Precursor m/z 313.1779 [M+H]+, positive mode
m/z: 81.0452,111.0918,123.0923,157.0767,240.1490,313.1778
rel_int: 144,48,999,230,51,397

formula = C16H20N6O
smiles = c1(-n2cc(CO)nn2)ccc(NCc2cnn(C(C)C)c2)cc1
instrument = Bruker timsTOF Pro 2
collision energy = 20 eV
ccs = 189.2
